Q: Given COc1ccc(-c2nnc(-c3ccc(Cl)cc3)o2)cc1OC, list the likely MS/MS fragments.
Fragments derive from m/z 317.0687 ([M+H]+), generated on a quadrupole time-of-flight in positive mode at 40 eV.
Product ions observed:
77.0387:66 79.0542:43 94.0418:41 109.0651:40 122.0368:111 137.0602:220 138.9951:30 165.0554:999 190.0505:31 258.0320:63 274.0639:35 301.0377:41
